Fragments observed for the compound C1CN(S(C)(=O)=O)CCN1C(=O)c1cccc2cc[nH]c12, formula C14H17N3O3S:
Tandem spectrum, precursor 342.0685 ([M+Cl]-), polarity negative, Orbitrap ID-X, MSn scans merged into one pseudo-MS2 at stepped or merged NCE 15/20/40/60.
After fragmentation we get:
INTENSE, 30-100%	93.997, 116.051, 185.072, 228.114, 306.092, 342.068
MODERATE, 5-30%	41.998, 78.973, 141.046, 159.057
FAINT, 0-5%	78.986
